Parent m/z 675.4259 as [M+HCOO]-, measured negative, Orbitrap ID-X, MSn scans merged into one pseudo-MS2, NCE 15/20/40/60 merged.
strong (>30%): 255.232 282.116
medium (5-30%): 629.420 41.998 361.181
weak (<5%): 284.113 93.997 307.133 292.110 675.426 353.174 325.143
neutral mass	630.4296
formula	C38H59FO6
fragments	629.420 C38H58FO6-, 255.232 C16H31O2-
class	Pregnane steroids
smiles	CCCCCCCCCCCCCCCC(=O)OCC(=O)C1(O)C(C)CC2C3CCC4=CC(=O)C=CC4(C)C3(F)C(O)CC21C
name	dexamethasone palmitate
